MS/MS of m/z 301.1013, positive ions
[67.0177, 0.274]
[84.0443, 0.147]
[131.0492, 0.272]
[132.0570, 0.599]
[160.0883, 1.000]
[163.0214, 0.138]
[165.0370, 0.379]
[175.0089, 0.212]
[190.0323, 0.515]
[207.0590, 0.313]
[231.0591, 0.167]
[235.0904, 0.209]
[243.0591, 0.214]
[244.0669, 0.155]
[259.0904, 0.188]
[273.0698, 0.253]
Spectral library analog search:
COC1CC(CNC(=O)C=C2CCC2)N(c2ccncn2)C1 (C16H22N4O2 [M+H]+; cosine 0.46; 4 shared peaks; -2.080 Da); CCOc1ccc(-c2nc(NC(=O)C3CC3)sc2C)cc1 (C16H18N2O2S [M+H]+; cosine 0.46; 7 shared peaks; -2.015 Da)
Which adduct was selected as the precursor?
[M+H]+
Computed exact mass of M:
300.0932
What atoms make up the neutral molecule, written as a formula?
C16H16N2O2S
Which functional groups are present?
benzene ring, thiazole, pyrimidine
Compound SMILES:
CCOc1ccc(-c2c(C)sc3nc(=O)cc(C)n23)cc1
Exam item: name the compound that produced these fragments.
3-(4-ethoxyphenyl)-2,5-dimethyl-7H-[1,3]thiazolo[3,2-a]pyrimidin-7-one
Instrument:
Orbitrap ID-X
Which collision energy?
60% (normalized)
